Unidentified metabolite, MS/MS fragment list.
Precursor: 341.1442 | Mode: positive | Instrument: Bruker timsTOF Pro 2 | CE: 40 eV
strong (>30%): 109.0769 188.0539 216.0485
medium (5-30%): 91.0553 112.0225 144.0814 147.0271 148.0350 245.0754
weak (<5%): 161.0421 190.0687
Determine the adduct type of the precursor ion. [M+H]+. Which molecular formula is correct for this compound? C18H20N4OS. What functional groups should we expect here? amide, benzene ring, pyrazole, thiazole. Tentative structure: C(c1ccccc1)c1nc(C)c(C(=O)NCCc2ccnn2C)s1. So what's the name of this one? 2-benzyl-4-methyl-N-[2-(1-methyl-1H-pyrazol-5-yl)ethyl]-1,3-thiazole-5-carboxamide.
